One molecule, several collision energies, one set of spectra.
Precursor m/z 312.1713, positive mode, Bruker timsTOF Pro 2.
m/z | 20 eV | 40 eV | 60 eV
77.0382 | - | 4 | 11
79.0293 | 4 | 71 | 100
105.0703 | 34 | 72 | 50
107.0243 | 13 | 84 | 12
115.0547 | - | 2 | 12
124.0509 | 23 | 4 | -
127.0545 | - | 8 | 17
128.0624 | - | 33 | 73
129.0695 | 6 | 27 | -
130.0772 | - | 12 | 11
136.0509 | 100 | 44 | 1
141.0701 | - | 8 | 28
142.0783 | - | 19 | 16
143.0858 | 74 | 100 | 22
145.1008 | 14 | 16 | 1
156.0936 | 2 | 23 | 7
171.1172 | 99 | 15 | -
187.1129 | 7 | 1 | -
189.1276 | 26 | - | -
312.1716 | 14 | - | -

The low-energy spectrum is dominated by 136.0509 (C6H6N3O+), the high-energy spectrum by 79.0293 (C4H3N2+).
1. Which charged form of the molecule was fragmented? [M+H]+
2. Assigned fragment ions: 189.1276 C13H17O+, 171.1172 C13H15+, 156.0936 C12H12+, 145.1008 C11H13+, 143.0858 C11H11+, 142.0783 C11H10+, 141.0701 C11H9+, 136.0509 C6H6N3O+
3. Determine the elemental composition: C18H21N3O2
4. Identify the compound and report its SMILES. Cc1ccc(C2OCCCC2CNC(=O)c2cnccn2)cc1
